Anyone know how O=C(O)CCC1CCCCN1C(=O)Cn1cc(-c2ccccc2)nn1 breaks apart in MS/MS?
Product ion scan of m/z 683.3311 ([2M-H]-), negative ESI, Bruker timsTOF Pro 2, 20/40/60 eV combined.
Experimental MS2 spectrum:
m/e | 341.1615 | 156.1028 | 184.0509 | 269.1647
Height | 1.00 | 0.14 | 0.13 | 0.03
CCS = 256.1
